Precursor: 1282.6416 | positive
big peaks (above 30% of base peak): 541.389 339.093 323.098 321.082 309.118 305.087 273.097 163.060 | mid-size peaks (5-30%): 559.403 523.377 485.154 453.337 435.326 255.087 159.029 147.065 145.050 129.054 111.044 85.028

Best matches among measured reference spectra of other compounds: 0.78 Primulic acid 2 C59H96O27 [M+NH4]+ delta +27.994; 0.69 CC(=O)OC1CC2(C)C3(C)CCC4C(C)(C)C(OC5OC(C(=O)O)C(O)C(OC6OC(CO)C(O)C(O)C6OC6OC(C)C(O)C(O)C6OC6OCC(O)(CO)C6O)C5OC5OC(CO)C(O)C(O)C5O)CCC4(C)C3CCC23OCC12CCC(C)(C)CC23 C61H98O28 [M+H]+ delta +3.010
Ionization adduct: [M+NH4]+
Exact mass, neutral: 1264.6088
State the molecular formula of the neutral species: C60H96O28
Formula, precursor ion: C60H100NO28+
Please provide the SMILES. C1CC2C(C)(C)C(OC3OC(C)C(OC4OC(C(=O)O)C(O)C(OC5OC(CO)C(O)C(O)C5OC5OC(CO)C(O)C(O)C5O)C4O)C(O)C3O)CCC2(C)C2CC=C3C4CC(C)(C)C(OC(C)=O)C(OC(=O)C(C)C)C4(CO)C(O)C(O)C3(C)C12C
Instrument: Orbitrap ID-X
Which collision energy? NCE 15
